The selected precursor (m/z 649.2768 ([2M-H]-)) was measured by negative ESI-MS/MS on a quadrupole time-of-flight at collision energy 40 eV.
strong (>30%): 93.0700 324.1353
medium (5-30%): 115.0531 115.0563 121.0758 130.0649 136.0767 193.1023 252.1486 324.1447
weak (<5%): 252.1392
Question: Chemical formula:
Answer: C18H19N3O3
Question: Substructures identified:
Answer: carboxylic acid; amide; benzene ring; alkyne
Question: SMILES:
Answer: C#CCCC1(CCC(=O)NC2CC(C(=O)O)c3ccccc32)N=N1
